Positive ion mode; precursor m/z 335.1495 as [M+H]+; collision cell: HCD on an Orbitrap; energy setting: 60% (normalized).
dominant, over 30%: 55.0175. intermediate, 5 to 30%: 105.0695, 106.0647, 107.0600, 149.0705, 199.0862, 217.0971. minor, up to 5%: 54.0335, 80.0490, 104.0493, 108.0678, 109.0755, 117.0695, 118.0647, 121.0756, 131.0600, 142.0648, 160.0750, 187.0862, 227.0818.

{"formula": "C19H18N4O2", "smiles": "Cc1ccc(-c2cc(=O)n(CC(=O)NCc3ccncc3)cn2)cc1"}
